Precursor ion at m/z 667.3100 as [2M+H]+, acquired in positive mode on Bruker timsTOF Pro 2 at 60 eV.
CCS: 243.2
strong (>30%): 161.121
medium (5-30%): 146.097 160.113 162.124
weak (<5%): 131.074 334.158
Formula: C17H23N3O2S
Fragments: 161.121 C11H15N+; 160.113 C11H14N+; 146.097 C10H12N+
Smiles: CCc1cccc2c1N(S(=O)(=O)c1cn(C(C)C)cn1)CCC2
